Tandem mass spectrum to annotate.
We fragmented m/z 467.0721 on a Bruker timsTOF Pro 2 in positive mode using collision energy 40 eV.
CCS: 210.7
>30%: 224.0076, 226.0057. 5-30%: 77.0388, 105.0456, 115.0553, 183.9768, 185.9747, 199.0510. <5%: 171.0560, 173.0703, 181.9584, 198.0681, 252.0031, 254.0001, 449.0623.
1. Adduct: [M+H]+
2. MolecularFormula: C22H19BrN4O3
3. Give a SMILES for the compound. O=C(NC1CCCN(c2ccc(Br)cc2)C1=O)c1ccc(=O)n(-c2ccccc2)n1
